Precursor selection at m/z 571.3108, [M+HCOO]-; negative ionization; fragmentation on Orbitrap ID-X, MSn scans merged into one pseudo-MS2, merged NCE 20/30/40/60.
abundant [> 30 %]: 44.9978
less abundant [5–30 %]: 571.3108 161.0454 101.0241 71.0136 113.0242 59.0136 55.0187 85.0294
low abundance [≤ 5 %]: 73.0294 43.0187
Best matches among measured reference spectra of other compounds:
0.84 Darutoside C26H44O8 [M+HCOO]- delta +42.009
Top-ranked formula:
C28H46O9
From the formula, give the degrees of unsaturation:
6
Chemical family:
Lipids and lipid-like molecules > Prenol lipids > Terpene glycosides
Suggested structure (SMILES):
CC(=O)OC(COC1OC(CO)C(O)C(O)C1O)C1(C)C=C2CCC3C(C)(C)C(O)CCC3(C)C2CC1
